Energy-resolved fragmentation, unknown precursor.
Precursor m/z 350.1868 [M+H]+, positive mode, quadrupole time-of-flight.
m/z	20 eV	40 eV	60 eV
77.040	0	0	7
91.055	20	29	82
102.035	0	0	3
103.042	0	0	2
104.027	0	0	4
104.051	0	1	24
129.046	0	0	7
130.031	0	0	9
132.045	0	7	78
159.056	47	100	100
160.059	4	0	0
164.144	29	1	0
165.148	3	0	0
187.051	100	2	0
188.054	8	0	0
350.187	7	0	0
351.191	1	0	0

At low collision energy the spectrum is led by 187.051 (C10H7N2O2+); at high energy, 159.056 (C9H7N2O+) takes over.
Interpreted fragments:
187.051 C10H7N2O2+; 164.144 C11H18N+; 159.056 C9H7N2O+; 132.045 C8H6NO+; 104.051 C7H6N+; 91.055 C7H7+
Molecular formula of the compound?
C21H23N3O2
Compound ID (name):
N-benzyl-N-(butan-2-yl)-2-(1-oxo-1,2-dihydrophthalazin-2-yl)acetamide
Tentative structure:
CCC(C)N(Cc1ccccc1)C(=O)Cn1ncc2ccccc2c1=O
